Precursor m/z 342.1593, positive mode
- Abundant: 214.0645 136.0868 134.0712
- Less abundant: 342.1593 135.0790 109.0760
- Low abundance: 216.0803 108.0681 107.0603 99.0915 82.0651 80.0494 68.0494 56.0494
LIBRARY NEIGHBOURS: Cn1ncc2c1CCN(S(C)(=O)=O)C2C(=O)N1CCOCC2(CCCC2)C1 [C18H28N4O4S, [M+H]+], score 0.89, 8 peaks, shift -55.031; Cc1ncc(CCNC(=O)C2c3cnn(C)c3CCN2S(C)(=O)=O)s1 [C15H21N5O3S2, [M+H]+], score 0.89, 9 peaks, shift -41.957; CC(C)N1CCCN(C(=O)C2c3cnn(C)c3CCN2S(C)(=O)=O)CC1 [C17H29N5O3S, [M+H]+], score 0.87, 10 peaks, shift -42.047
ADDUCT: [M+H]+
NEUTRAL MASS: 341.1522
CANDIDATE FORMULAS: C14H23N5O3S (-0.4 ppm), C14H29ClNO4P (-0.7 ppm), C15H29Cl2NO3 (-1.2 ppm), C16H24ClN3O3 (+4.1 ppm), C15H24N3O4P (+4.6 ppm); 21 CHNOPSFCl formulas within 5 ppm
FORMULA: C14H23N5O3S
SMILES: Cn1ncc2c1CCN(S(C)(=O)=O)C2C(=O)N1CCN(C)CC1
NAME: 1-{5-methanesulfonyl-1-methyl-1H,4H,5H,6H,7H-pyrazolo[4,3-c]pyridine-4-carbonyl}-4-methylpiperazine
INSTRUMENT: Orbitrap ID-X, MSn scans merged into one pseudo-MS2
COLLISION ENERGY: stepped or merged NCE 20/30/40/60
